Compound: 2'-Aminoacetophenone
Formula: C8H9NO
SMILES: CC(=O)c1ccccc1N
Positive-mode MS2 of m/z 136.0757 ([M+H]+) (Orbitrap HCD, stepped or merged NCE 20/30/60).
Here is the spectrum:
43.018 121
65.038 134
91.054 999
94.065 141
95.049 33
117.057 153
118.065 996
136.076 497
